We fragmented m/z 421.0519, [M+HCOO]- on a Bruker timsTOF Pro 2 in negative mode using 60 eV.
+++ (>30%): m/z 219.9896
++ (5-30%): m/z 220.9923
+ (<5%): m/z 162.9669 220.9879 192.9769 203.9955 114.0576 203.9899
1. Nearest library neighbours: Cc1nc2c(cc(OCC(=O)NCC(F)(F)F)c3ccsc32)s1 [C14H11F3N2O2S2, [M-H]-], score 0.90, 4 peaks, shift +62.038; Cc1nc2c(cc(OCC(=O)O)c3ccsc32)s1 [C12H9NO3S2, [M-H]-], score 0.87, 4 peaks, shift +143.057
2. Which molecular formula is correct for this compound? C17H16N2O4S2
3. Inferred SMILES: Cc1nc2c(cc(OCC(=O)OCC(=O)NC3CC3)c3ccsc32)s1
